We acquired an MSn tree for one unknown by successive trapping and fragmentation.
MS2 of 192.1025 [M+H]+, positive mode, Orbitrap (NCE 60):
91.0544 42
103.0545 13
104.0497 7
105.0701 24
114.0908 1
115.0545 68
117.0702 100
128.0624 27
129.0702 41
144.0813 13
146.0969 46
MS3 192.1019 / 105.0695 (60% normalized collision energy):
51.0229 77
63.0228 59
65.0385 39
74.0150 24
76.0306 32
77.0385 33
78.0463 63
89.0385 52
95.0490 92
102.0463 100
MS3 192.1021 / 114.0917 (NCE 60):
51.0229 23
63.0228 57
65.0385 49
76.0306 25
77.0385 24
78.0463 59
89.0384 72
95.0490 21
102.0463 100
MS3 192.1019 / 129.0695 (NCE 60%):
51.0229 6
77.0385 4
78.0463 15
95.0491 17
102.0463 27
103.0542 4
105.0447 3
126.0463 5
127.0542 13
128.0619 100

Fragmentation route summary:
C11H14NO2+, minus C3H5NO2 gives C8H9+
C11H14NO2+, minus CH5NO2 gives C10H9+
{"formula": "C11H13NO2", "name": "3-phenylpyrrolidine-2-carboxylic Acid", "smiles": "O=C(O)C1NCCC1c1ccccc1"}
